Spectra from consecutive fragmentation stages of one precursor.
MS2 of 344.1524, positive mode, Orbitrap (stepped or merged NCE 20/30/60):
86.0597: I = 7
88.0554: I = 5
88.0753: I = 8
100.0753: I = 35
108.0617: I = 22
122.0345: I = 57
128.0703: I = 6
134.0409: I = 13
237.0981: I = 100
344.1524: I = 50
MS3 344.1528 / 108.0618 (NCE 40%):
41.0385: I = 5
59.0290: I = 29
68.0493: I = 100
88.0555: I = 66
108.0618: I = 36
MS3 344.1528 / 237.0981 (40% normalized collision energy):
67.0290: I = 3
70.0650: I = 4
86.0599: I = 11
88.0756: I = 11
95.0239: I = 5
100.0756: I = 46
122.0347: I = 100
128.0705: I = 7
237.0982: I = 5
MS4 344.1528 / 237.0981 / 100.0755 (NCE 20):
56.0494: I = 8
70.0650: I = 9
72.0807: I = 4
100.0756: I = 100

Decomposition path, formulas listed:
C14H20F2N5O3+, minus C10H12N4O3 gives C4H8F2N+
C14H20F2N5O3+, minus C4H7F2N gives C10H13N4O3+, minus C5H3N3O2 gives C5H10NO+
Precursor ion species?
[M+H]+
Formula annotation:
C14H19F2N5O3
Identify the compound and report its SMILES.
O=C(Cn1cc(NC(=O)N2CCC(F)(F)C2)cn1)N1CCOCC1
